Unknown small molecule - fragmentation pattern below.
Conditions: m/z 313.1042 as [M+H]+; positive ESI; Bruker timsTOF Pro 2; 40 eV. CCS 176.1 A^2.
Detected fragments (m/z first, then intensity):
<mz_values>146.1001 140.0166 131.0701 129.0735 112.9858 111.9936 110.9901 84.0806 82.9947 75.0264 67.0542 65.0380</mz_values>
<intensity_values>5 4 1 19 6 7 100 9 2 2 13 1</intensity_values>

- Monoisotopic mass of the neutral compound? 312.0966
- Annotated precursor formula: C14H21N2O2S2+
- Assignment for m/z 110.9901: C5H3OS+
- What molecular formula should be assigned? C14H20N2O2S2
- Give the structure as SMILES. CCSC1CCCC1NC(=O)CNC(=O)c1cccs1
